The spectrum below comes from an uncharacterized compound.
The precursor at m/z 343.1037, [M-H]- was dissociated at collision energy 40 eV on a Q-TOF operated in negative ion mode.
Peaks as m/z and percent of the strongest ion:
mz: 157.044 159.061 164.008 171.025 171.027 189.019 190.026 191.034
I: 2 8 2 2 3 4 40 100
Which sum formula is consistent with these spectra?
C17H17FN4OS
Resolved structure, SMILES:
Cc1sc(C(=O)NCc2nnc(C)n2C)cc1-c1ccc(F)cc1
